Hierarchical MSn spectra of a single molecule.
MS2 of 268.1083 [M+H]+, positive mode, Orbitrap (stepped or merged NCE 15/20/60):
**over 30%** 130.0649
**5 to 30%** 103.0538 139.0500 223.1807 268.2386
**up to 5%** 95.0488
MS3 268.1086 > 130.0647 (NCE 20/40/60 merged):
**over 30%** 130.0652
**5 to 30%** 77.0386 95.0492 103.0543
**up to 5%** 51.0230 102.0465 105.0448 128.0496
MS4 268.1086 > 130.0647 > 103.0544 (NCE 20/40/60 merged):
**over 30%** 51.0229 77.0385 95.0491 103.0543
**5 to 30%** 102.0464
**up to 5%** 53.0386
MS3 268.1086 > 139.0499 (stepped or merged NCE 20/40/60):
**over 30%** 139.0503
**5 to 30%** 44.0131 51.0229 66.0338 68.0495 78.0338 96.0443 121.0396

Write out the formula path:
C15H14N3O2+ -(C6H6N2O2)-> C9H8N+ -(CHN)-> C8H7+
C15H14N3O2+ -(C9H7N)-> C6H7N2O2+
1. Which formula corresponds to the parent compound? C15H13N3O2
2. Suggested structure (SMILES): O=C(NCc1cc2ccccc2[nH]1)c1cc[nH]c(=O)c1
